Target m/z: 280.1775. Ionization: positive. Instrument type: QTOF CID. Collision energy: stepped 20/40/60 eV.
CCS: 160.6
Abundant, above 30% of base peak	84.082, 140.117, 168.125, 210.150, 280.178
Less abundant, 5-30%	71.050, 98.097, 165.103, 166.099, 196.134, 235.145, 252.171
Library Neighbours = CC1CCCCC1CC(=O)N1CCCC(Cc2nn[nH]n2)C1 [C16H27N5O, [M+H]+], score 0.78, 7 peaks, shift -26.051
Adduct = [M+H]+
Candidate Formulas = C10H22FN5O3 (-1.6 ppm), C13H21N5O2 (+2.5 ppm), C11H26N3O3P (-3.4 ppm), C12H26ClN3O2 (-4.1 ppm), C12H25NO6 (+7.3 ppm); 8 CHNOPSFCl formulas within 10 ppm
Formula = C13H21N5O2
Precursor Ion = C13H22N5O2+
Diagnostic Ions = 84.082 = tetrahydropyridinium (piperidine type)
Smiles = O=C(CC1CCCO1)N1CCCCC1Cc1nn[nH]n1
